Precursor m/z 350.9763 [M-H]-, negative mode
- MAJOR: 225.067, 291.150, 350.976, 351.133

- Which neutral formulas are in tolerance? C15H10Cl2N2O2S (-1.2 ppm), C10H6F6O5S (-1.2 ppm), C11H8ClF3N4S2 (+1.4 ppm), C15H7Cl2F5 (-2.6 ppm); 67 CHNOPSFCl formulas within 5 ppm
- Molecular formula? C15H10Cl2N2O2S
- Translate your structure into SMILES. COc1cc(-n2c(=S)[nH]c3ccccc3c2=O)c(Cl)cc1Cl
- Best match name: Mdivi-1
- MS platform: Orbitrap ID-X
- CE: NCE 20%
